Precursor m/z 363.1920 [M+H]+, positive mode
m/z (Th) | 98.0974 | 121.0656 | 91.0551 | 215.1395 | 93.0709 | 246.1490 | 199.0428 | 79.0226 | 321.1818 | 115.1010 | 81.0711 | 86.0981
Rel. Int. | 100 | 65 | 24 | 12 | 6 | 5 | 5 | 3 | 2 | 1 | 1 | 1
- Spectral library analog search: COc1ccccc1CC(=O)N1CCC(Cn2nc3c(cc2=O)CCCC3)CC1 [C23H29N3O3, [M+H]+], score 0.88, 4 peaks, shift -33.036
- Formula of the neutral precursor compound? C19H26N2O5
- Peak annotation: 246.1490 C15H20NO2+, 215.1395 C10H19N2O3+, 121.0656 C8H9O+, 98.0974 C6H12N+, 93.0709 C7H9+, 91.0551 C7H7+
- What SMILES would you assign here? COc1ccccc1CC(=O)N1CCCC(N(CC(=O)O)C(C)=O)CC1
- Instrument: Bruker timsTOF Pro 2
- Energy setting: 40 eV
- Collision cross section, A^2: 184.6
